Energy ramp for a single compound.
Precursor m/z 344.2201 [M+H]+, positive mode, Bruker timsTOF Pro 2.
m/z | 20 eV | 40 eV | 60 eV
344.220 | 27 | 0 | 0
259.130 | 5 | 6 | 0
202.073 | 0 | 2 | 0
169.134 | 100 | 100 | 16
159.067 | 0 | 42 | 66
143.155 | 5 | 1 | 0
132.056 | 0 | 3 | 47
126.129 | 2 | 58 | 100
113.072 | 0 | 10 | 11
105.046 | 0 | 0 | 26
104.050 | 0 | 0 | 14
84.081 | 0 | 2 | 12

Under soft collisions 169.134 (C9H17N2O+) leads; under hard collisions 126.129 (C8H16N+) leads.
Determine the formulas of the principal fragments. 169.134 C9H17N2O+, 159.067 C8H7N4+, 132.056 C7H6N3+, 126.129 C8H16N+, 113.072 C5H9N2O+, 105.046 C6H5N2+, 84.081 C5H10N+
Molecular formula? C17H25N7O
In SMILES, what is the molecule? CC(CN1CCCCC1)NC(=O)NCc1cccnc1-n1cncn1
